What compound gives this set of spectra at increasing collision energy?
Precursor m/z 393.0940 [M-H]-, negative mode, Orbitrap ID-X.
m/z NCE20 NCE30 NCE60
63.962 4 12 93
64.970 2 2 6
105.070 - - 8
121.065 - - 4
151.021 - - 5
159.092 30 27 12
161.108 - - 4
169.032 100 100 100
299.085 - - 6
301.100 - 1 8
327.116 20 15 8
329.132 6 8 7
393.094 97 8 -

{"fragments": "327.116 C18H19N2O2S-; 169.032 C8H9O2S-; 159.092 C10H11N2-; 63.962 O2S-", "formula": "C18H22N2O4S2", "smiles": "c1cc(C)c(S(=O)(=O)Nc2ccc(N3CCCCS3(=O)=O)cc2)cc1C"}
